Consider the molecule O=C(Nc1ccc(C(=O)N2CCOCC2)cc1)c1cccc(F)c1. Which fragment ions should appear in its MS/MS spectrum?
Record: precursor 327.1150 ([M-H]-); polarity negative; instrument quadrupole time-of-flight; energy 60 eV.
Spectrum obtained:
#mz, RelativeIntensity %
75.0242, 100
95.0304, 74
118.0298, 38
213.0600, 23
214.0881, 5
